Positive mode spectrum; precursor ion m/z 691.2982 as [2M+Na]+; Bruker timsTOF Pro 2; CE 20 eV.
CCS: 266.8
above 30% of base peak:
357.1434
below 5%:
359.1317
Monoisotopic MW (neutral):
334.1542
Give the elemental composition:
C18H18N6O
